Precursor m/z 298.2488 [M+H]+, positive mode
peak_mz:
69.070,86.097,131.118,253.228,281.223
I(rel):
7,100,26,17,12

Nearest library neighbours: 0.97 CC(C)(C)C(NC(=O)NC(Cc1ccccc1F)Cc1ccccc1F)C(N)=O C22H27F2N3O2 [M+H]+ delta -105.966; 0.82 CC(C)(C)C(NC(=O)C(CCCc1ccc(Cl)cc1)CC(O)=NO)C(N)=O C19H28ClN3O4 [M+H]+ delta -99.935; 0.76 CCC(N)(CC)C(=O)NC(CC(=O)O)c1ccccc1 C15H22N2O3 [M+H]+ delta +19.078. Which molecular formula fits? C16H31N3O2. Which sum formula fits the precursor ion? C16H32N3O2+. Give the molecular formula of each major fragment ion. 281.223 C16H29N2O2+, 253.228 C15H29N2O+, 131.118 C6H15N2O+, 86.097 C5H12N+, 69.070 C5H9+. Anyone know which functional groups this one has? amide; urea; long alkyl chain. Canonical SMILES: N(C(=O)NCC1CCCCCCC1)C(C(N)=O)C(C)(C)C. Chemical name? (2S)-2-{[(cyclooctylmethyl)carbamoyl]amino}-3,3-dimethylbutanamide. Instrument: Bruker timsTOF Pro 2. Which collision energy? 20/40/60 eV combined. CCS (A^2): 260.8.
